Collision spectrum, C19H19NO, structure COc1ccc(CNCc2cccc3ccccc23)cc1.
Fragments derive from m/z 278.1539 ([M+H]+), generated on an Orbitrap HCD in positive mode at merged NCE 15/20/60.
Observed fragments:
78.0463:3[C6H6+] 91.0541:6[C7H7+] 95.0490:5[C6H7O+] 121.0646:100[C8H9O+] 141.0700:6[C11H9+]
